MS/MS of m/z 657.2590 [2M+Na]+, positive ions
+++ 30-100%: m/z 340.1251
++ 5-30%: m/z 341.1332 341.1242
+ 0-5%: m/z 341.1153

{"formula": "C17H17F2N3O", "instrument": "Bruker timsTOF Pro 2", "collision_energy": "stepped 20/40/60 eV", "ccs": "249.9"}
